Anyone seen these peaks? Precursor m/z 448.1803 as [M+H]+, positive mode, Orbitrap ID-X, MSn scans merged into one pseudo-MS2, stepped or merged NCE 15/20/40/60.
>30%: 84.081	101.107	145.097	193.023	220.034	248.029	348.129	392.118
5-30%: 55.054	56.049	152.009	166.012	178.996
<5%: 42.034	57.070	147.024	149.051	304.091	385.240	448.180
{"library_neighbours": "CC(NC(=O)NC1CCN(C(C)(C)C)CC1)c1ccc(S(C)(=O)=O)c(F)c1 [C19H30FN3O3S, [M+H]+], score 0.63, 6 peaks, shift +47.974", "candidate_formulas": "C13H30FN7O5S2 (-0.8 ppm), C21H26FN5O3S (-2.3 ppm), C23H29NO6S (+3.3 ppm), C21H31F2NO3S2 (+3.8 ppm); 88 CHNOPSFCl formulas within 5 ppm", "formula": "C21H26FN5O3S", "diagnostic_ions": "84.081 = tetrahydropyridinium (piperidine type); 57.070 = butyl cation", "smiles": "CC(C)(C)OC(=O)NC1CCN(C(c2cccc(F)c2)c2sc3ncnn3c2O)CC1"}
